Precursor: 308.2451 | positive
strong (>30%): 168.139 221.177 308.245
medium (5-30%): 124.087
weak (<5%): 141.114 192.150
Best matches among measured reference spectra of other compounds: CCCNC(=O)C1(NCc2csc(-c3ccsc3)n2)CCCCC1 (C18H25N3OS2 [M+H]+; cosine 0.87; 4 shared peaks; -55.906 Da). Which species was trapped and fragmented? [M+H]+. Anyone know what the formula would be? C16H29N5O. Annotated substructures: secondary amine, tertiary amine, morpholine. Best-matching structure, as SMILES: CCn1nc(C)c(CNC2CCCCC2N2CCOCC2)n1. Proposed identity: N-[(2-ethyl-5-methyl-2H-1,2,3-triazol-4-yl)methyl]-2-(morpholin-4-yl)cyclohexan-1-amine. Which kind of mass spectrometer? Bruker timsTOF Pro 2. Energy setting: 20 eV. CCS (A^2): 170.1.
